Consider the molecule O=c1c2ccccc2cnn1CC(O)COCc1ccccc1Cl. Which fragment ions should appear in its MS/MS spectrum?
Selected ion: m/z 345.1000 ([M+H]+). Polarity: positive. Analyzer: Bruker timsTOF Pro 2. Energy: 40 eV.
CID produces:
125.016 100
147.056 19
159.056 18
203.082 7
89.039 4
132.045 3
99.000 2
